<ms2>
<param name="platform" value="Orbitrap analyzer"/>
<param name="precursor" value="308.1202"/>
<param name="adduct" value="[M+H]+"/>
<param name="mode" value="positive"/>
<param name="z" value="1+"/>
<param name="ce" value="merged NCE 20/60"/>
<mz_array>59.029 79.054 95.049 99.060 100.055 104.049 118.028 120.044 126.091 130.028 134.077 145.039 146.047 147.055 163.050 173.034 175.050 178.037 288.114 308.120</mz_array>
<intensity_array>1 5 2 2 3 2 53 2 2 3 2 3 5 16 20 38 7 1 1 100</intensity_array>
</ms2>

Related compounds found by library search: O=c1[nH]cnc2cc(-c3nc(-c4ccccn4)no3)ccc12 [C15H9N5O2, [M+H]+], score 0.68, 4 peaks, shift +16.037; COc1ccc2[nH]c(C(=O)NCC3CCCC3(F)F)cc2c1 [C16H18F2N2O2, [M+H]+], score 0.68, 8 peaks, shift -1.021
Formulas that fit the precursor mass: C9H17N5O7 (+0.4 ppm), C20H18ClN (+0.5 ppm), C15H15F2N3O2 (-1.0 ppm), C9H21Cl2F2N5 (-4.2 ppm); 22 CHNOPSFCl formulas within 5 ppm
Formula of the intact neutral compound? C15H15F2N3O2
Fragment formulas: 175.050 C9H7N2O2+; 173.034 C9H5N2O2+; 147.055 C8H7N2O+; 146.047 C8H6N2O+; 79.054 C6H7+
Structure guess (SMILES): n1c[nH]c(=O)c2ccc(C(=O)N3CCC(C(F)F)CC3)cc12
